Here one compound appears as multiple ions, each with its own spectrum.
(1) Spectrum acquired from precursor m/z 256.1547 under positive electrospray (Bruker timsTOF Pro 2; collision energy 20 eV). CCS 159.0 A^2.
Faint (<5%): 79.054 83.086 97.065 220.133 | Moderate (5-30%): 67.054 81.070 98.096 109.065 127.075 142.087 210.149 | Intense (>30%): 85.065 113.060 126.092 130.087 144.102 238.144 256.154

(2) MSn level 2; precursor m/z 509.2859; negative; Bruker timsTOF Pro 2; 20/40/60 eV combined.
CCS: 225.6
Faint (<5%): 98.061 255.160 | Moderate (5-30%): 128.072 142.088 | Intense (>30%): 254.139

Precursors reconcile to 255.1474 from 256.1547 as [M+H]+; 255.1466 from 509.2859 as [2M-H]-.
Formula: C13H21NO4
Fragments: from the [2M-H]- precursor, 254.139 C13H20NO4-; 142.088 C7H12NO2-; 128.072 C6H10NO2-; 98.061 C5H8NO-
Smiles: O=C(O)C(CNC(=O)C1CCCOC1)CC1CC1
Name: 2-(cyclopropylmethyl)-3-[(oxan-3-yl)formamido]propanoic acid
